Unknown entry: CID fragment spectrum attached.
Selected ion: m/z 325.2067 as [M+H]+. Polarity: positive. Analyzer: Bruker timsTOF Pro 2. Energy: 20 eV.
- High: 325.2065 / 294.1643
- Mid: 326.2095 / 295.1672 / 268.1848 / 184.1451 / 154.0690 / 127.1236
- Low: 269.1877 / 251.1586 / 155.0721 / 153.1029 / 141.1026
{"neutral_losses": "CH5N (methylamine) to 294.1643", "formula": "C16H28N4OS", "smiles": "C1CCN(Cc2nc(C(C)(C)C)cs2)C(CNC(=O)NC)C1"}
